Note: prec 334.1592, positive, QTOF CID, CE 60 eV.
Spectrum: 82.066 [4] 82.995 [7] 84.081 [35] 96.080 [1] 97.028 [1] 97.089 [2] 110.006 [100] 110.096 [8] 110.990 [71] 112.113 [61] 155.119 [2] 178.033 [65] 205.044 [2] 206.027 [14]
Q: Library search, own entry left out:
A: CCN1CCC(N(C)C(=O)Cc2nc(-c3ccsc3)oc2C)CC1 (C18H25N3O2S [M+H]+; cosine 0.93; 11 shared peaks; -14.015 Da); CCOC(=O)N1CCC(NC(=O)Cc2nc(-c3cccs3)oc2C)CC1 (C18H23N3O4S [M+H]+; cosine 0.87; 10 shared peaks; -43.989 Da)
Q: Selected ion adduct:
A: [M+H]+
Q: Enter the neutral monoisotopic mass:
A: 333.1511
Q: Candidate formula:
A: C17H23N3O2S
Q: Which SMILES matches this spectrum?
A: CCN1CCC(NC(=O)Cc2nc(-c3ccsc3)oc2C)CC1
